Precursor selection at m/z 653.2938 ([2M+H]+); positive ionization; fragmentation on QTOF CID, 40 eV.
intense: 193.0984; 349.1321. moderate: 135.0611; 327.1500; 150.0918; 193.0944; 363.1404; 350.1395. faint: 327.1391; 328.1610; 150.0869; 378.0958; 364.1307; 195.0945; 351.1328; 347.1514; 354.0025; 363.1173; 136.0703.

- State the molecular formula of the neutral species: C19H19FN2O2
- What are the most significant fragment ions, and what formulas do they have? 327.1500 C19H20FN2O2+; 150.0918 C9H12NO+
- Annotated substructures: amide; aniline nitrogen; benzene ring; aryl fluoride
- Inferred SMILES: CN1CCOc2ccc(C(=O)NC3CCc4cc(F)ccc43)cc21
- What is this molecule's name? N-(5-fluoro-2,3-dihydro-1H-inden-1-yl)-4-methyl-3,4-dihydro-2H-1,4-benzoxazine-6-carboxamide
